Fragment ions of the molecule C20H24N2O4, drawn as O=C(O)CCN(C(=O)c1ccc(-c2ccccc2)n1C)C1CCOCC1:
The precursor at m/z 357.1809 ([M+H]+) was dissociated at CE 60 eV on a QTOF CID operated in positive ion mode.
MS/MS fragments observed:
115.055 <100>  127.054 <2>[C10H7+]  128.062 <5>  129.070 <13>  156.081 <3>[C11H10N+]
184.077 <33>[C12H10NO+]
CCS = 188.3
